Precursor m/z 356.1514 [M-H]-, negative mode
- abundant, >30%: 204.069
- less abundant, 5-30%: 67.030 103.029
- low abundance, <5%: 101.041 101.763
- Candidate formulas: C17H24FNO6 (-0.2 ppm), C21H19N5O (-0.8 ppm), C11H25FN5O5P (+2.6 ppm); 54 CHNOPSFCl formulas within 10 ppm
- Molecular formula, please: C21H19N5O
- Precursor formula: C21H18N5O-
- Peak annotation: 204.069 C14H8N2-; 67.030 C3H3N2-
- Groups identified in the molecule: amide, benzene ring, pyridine, pyrazole
- Structure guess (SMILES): CC(Cn1cccn1)NC(=O)c1cc(-c2cccnc2)nc2ccccc12
- Instrument: Bruker timsTOF Pro 2
- Which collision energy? 60 eV
- Collision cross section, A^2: 195.1
